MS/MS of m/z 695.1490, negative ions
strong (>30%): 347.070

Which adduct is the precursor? [2M-H]-. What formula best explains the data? C16H16N2O5S. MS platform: Bruker timsTOF Pro 2. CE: 20 eV. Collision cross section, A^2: 245.7.
